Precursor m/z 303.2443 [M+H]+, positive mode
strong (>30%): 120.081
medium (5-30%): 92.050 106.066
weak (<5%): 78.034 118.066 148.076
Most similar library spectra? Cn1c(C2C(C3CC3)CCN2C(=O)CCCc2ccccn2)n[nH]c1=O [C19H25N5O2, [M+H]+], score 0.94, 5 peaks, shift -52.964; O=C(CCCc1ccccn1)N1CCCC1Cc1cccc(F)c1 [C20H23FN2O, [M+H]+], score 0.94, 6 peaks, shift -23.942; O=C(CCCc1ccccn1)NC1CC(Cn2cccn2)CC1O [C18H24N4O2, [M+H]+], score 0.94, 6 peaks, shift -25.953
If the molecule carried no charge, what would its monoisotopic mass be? 302.2358
Formula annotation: C19H30N2O
Major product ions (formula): 148.076 C9H10NO+, 120.081 C8H10N+, 106.066 C7H8N+, 92.050 C6H6N+, 78.034 C5H4N+
Which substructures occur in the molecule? amide, pyridine
2D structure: CC(C)(C)C1CCCN(C(=O)CCCc2ccccn2)CC1
Which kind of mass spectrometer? Bruker timsTOF Pro 2
Energy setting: 60 eV
CCS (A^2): 179.2
